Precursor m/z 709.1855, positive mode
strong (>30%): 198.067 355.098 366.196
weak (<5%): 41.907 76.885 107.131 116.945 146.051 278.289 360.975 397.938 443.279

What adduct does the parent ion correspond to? [2M+H]+. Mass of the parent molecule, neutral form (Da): 354.0884. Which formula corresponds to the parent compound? C18H15ClN4O2. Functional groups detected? amide; methoxy; aniline nitrogen; benzene ring; aryl chloride. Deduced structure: COc1cc(Cl)ccc1NC(=O)c1cccc(Nc2cnccn2)c1. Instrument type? Bruker timsTOF Pro 2. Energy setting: stepped 20/40/60 eV. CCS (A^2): 258.7.
